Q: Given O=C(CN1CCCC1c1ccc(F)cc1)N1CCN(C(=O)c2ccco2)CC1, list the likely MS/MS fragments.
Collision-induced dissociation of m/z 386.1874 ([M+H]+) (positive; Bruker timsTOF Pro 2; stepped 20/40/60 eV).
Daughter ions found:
68.0498 4 C4H6N+; 95.0130 8 C5H3O2+; 109.0451 77 C7H6F+; 129.0703 6 C10H9+; 134.0527 5 C9H7F+; 138.0554 6 C7H8NO2+; 147.0607 4 C10H8F+; 149.0765 69 C10H10F+; 161.0768 3 C11H10F+; 178.1032 77 C11H13FN+; 181.0977 9 C9H13N2O2+; 386.1885 100 C21H25FN3O3+
Ion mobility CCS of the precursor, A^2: 183.9
